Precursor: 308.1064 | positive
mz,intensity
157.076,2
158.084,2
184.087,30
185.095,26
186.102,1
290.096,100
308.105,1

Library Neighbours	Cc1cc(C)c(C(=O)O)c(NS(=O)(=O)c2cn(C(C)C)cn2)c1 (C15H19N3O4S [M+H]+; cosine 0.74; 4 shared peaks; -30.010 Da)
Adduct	[M+H]+
Formula	C14H17N3O3S
Fragments	290.096 C14H16N3O2S+, 184.087 C11H10N3+
Groups	alcohol, sulfonamide, benzene ring, pyrazole
Smiles	O=S(=O)(NCC(O)c1ccc(-n2cccn2)cc1)C1CC1
Instrument	Orbitrap ID-X
Collision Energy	NCE 20
